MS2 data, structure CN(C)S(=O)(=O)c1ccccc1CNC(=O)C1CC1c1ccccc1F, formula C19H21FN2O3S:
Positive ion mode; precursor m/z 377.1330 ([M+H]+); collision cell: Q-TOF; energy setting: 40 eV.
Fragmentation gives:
mz,intensity,formula
163.0559,999,C10H8FO+
135.0610,707,C9H8F+
145.0453,670,C10H6F+
115.0546,111,C9H7+
170.0275,82,C7H8NO2S+
173.0520,60,
133.0448,41,C9H6F+
109.0454,32,C7H6F+
171.0111,26,
161.0639,24,
109.0109,23,C6H5S+
162.0705,22,C10H9FN+
CCS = 185.2
